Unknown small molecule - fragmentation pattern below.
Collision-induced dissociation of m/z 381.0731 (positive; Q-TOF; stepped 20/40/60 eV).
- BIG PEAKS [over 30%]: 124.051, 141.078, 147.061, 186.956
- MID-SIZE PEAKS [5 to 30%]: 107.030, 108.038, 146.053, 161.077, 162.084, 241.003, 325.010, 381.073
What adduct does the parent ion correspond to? [M+H]+
Neutral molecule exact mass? 380.0648
Ion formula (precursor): C16H19BrFN4O+
Main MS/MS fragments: 325.010 C12H11BrFN4O+; 186.956 C7H5BrF+; 162.084 C11H11F+; 141.078 C5H9N4O+; 124.051 C5H6N3O+
Suggest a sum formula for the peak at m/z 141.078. C5H9N4O+
Lost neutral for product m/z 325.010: C4H8
Elemental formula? C16H18BrFN4O
In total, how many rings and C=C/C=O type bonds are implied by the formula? 9
Present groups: amide; benzene ring; aryl fluoride; aryl bromide
SMILES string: Cc1c(C(=O)NC(CC2CC2)c2cc(F)cc(Br)c2)nnn1C
